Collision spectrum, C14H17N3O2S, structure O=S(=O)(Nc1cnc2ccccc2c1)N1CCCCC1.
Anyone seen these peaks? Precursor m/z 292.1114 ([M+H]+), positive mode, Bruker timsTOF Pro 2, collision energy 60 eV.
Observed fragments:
116.0504=100%, 142.0535=56%, 143.0610=41%, 89.0397=31%
86.0977=9%, 115.0424=7%, 132.0451=3%
